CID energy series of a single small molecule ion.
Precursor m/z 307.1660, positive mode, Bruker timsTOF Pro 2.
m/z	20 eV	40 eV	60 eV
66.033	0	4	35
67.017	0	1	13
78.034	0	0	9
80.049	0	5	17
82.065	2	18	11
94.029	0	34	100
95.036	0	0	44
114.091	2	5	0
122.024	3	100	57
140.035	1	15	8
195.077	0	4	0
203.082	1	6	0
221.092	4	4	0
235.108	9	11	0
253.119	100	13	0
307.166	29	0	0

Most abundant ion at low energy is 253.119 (C12H17N2O4+); at high energy it is 94.029 (C5H4NO+).
1. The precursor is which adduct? [M+H]+
2. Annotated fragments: 253.119 C12H17N2O4+, 235.108 C12H15N2O3+, 140.035 C6H6NO3+, 122.024 C6H4NO2+, 94.029 C5H4NO+, 82.065 C5H8N+, 80.049 C5H6N+, 67.017 C4H3O+
3. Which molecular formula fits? C16H22N2O4
4. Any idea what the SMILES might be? c1cc(C(=O)N2CC(OC)CC2CO)cc(OC2CCC2)n1
5. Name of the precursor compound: [(2S,4R)-1-(2-cyclobutoxypyridine-4-carbonyl)-4-methoxypyrrolidin-2-yl]methanol
